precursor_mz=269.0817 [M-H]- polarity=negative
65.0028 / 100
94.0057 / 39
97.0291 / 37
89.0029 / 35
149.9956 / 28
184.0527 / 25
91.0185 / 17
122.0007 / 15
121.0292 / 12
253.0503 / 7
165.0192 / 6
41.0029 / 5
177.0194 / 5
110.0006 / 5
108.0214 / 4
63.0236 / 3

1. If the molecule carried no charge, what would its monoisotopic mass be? 270.0892
2. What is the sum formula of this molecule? C16H14O4
3. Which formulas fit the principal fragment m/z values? 184.0527 C12H8O2-, 149.9956 C7H2O4-, 122.0007 C6H2O3-, 121.0292 C7H5O2-, 97.0291 C5H5O2-, 94.0057 C5H2O2-, 91.0185 C6H3O-, 89.0029 C6HO-
4. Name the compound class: Phenylpropanoids and polyketides > Flavonoids > O-methylated flavonoids
5. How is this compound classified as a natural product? Shikimates and Phenylpropanoids / Flavonoids
6. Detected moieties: ketone, phenol, methoxy, benzene ring
7. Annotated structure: COc1cc(O)cc2c1C(=O)CC(c1ccccc1)O2
8. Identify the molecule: Alpinetin
9. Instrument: Orbitrap ID-X
10. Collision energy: NCE 60%
